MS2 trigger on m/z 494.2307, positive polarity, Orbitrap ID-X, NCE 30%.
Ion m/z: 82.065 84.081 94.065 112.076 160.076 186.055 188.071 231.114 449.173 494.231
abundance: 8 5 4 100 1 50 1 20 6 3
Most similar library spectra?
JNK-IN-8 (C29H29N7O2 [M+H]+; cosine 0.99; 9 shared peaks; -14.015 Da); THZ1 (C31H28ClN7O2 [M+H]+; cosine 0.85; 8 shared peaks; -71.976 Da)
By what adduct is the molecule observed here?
[M+H]+
Formulas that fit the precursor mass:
C26H36ClNO6 (+0.6 ppm), C19H36ClN7O4S (-0.8 ppm), C28H27N7O2 (+1.6 ppm), C20H37ClF4N3O2P (-2.8 ppm), C16H37ClFN7O5S (-3.1 ppm); 107 CHNOPSFCl formulas within 5 ppm
Suggest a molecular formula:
C28H27N7O2
Formula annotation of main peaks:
449.173 C26H21N6O2+; 231.114 C13H15N2O2+; 186.055 C11H8NO2+; 112.076 C6H10NO+; 82.065 C5H8N+
NEUTRAL_LOSSES:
C2H7N (dimethylamine or ethylamine) to 449.173
Top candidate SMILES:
CN(C)CC=CC(=O)Nc1cccc(C(=O)Nc2ccc(Nc3nccc(-c4cccnc4)n3)cc2)c1
Can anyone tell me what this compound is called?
JNK-IN-7
